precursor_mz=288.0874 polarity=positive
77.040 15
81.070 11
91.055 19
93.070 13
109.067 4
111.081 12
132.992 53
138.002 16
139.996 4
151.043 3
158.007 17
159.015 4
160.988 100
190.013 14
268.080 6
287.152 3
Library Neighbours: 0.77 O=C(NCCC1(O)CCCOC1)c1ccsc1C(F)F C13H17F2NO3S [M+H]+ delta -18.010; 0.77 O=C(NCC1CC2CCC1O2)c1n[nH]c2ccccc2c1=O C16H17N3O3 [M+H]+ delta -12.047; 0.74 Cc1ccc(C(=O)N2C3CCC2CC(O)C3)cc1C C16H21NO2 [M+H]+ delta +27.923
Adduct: [M+H-H2O]+
Candidate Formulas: C13H17F2NO3S (+3.2 ppm), C9H17F2NO8 (-5.0 ppm), C12H19NO6S (-8.6 ppm); 44 CHNOPSFCl formulas within 10 ppm
Formula: C13H17F2NO3S
Fragments: 268.080 C13H15FNO2S+; 190.013 C7H6F2NOS+; 160.988 C6H3F2OS+; 158.007 C6H5FNOS+; 132.992 C5H3F2S+; 111.081 C7H11O+; 93.070 C7H9+; 81.070 C6H9+
Smiles: O=C(NCCC1(O)CCOCC1)c1ccsc1C(F)F
Name: 2-(difluoromethyl)-N-[2-(4-hydroxyoxan-4-yl)ethyl]thiophene-3-carboxamide
Instrument: Bruker timsTOF Pro 2
Collision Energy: stepped 20/40/60 eV
Ccs: 164.8
